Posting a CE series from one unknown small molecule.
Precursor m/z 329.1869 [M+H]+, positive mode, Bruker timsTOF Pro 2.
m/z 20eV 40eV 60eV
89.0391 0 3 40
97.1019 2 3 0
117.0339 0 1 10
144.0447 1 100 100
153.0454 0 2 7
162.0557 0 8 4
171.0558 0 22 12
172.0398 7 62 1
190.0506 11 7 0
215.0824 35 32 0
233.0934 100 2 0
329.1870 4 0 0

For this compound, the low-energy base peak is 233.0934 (C12H13N2O3+) and the high-energy base peak is 144.0447 (C9H6NO+).
Formula	C19H24N2O3
Smiles	CC1CCCCC1OCCNC(=O)c1cc2ccccc2c(=O)[nH]1
Name	N-{2-[(2-methylcyclohexyl)oxy]ethyl}-1-oxo-1,2-dihydroisoquinoline-3-carboxamide
